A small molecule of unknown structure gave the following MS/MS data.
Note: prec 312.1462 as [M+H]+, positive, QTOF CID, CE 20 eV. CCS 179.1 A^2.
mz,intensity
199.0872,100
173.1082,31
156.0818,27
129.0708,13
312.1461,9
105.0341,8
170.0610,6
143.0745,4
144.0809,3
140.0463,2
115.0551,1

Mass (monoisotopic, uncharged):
311.1382
Q: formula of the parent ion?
C16H18N5O2+
Fragment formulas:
199.0872 C12H11N2O+, 173.1082 C11H13N2+, 170.0610 C11H8NO+, 156.0818 C11H10N+, 129.0708 C10H9+
Annotate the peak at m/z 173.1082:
C11H13N2+
Interpret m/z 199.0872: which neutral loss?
C4H7N3O
What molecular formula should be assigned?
C16H17N5O2
Hydrogen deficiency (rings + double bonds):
11
Substructure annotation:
nitrile, urea, benzene ring, pyrrolidine
Translate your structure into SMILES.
Cc1nonc1CNC(=O)N1CC(C#N)C(c2ccccc2)C1
